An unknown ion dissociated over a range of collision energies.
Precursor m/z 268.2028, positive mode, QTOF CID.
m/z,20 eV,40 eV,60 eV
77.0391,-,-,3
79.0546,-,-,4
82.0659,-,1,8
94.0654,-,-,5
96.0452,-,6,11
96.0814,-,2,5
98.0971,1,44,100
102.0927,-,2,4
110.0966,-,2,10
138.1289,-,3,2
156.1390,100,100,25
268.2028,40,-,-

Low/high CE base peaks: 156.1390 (C9H18NO+) / 98.0971 (C6H12N+).
1. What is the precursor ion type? [M+H]+
2. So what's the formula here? C14H25N3O2
3. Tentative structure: Cc1cc(CNCC2CCN(CC(C)O)CC2)on1
